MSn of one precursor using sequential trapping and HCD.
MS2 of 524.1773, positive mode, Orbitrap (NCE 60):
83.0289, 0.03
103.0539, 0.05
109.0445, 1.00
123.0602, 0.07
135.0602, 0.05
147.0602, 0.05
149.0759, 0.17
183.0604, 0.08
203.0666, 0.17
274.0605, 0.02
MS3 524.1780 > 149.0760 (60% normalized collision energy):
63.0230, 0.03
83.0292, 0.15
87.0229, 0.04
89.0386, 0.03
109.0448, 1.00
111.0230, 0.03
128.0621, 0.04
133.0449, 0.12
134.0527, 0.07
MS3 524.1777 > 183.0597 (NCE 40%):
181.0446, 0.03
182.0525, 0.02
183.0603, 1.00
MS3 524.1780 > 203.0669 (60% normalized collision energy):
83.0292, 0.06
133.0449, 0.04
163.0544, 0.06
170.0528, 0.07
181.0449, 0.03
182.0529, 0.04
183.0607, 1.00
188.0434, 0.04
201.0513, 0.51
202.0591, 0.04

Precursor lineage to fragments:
C28H28ClF5NO+ -(C18H18ClF4NO)-> C10H10F+
C28H28ClF5NO+ -(C15H20ClF4NO)-> C13H8F+
C28H28ClF5NO+ -(C15H19ClF3NO)-> C13H9F2+
{"adduct": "[M+H]+", "formula": "C28H27ClF5NO", "class": "Benzene and substituted derivatives / Diphenylmethanes", "smiles": "c1(F)ccc(C(CCCN2CCC(O)(c3ccc(Cl)c(C(F)(F)F)c3)CC2)c2ccc(F)cc2)cc1", "name": "Penfluridol"}
